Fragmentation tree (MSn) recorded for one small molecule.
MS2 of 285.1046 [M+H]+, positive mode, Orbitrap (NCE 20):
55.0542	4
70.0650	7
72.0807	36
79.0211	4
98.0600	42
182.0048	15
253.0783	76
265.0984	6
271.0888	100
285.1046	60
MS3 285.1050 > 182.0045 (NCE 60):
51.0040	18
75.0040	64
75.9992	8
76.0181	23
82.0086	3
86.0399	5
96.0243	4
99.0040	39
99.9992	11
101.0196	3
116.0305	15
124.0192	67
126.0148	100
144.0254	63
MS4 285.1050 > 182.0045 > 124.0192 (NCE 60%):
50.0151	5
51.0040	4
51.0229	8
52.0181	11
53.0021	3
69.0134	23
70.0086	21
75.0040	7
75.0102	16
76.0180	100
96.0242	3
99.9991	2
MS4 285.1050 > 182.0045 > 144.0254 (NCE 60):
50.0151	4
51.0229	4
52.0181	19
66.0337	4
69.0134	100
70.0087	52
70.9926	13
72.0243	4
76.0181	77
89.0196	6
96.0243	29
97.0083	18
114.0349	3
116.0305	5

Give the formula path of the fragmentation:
C13H15F2N2O3+ -(C5H13NO)-> C8H2F2NO2+
formula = C13H14F2N2O3
smiles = COC(=O)c1c(F)ccc(NC(=O)N2CCCC2)c1F
